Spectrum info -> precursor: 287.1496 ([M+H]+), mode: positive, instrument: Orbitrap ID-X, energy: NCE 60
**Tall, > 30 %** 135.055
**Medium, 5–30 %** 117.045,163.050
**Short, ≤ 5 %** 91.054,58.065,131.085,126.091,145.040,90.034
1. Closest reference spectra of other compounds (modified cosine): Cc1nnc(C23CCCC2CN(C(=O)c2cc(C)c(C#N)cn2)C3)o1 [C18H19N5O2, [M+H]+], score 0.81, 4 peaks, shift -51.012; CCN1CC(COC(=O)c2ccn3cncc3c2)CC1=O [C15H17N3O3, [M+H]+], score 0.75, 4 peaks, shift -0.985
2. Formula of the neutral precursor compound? C15H18N4O2
3. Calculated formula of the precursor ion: C15H19N4O2+
4. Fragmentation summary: 135.055 C7H7N2O+, 117.045 C7H5N2+
5. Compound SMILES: CN1CCOC2CN(C(=O)c3ccc4cc[nH]c4n3)CC21
